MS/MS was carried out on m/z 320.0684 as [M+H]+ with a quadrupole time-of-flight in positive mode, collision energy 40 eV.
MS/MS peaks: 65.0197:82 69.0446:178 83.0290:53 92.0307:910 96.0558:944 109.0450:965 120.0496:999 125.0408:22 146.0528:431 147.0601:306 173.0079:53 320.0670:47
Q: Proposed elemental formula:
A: C12H12F3N3O2S
Q: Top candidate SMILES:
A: Cc1cc(F)ccc1S(=O)(=O)Nc1cnn(CC(F)F)c1
